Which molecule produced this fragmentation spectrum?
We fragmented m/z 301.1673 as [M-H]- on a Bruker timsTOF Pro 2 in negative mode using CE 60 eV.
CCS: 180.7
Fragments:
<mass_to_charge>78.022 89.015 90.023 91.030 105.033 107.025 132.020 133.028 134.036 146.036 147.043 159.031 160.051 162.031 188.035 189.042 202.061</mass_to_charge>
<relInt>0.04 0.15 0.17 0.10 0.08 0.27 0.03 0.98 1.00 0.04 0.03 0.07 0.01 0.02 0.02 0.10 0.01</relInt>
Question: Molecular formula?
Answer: C16H22N4O2
Question: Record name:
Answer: 5-[2,3-bis(propan-2-yl)azetidine-1-carbonyl]-1H,2H,3H-imidazo[4,5-b]pyridin-2-one
Question: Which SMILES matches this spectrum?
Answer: CC(C)C1CN(C(=O)c2ccc3[nH]c(=O)[nH]c3n2)C1C(C)C
